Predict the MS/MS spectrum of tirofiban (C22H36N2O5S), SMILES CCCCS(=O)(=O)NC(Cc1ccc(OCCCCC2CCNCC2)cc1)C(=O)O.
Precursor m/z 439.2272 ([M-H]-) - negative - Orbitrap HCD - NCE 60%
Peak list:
big peaks [30-100%]: 63.9619 [O2S-] | mid-size peaks [5-30%]: 72.0086 [C2H2NO2-]; 79.9807 [H2NO2S-]; 119.0497 [C8H7O-]; 121.0323 [C4H9O2S-]; 136.0432 [C4H10NO2S-] | small peaks [0-5%]: 64.9698 [HO2S-]; 319.2025 [C18H27N2O3-]
